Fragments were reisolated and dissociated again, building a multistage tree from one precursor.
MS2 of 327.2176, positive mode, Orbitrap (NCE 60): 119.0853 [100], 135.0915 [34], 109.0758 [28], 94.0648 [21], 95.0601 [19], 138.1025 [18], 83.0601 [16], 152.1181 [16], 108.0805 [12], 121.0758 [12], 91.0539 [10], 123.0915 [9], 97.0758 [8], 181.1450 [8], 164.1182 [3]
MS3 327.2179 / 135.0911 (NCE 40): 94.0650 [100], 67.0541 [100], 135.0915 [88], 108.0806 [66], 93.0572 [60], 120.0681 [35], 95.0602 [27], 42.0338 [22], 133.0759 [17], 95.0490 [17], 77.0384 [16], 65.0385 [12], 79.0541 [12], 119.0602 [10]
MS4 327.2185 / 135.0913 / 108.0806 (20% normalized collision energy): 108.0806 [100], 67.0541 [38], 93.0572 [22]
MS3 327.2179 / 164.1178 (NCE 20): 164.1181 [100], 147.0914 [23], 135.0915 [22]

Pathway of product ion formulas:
C19H27N4O+, minus C11H16N2O gives C8H11N2+, minus CHN gives C7H10N+
C19H27N4O+, minus C10H13NO gives C9H14N3+
adduct	[M+H]+
formula	C19H26N4O
smiles	C(NC(=O)Cc1cccc(CC)c1)C1CNCC1c1cncn1C
name	rac-2-(3-ethylphenyl)-N-{[(3R,4R)-4-(1-methyl-1H-imidazol-5-yl)pyrrolidin-3-yl]methyl}acetamide
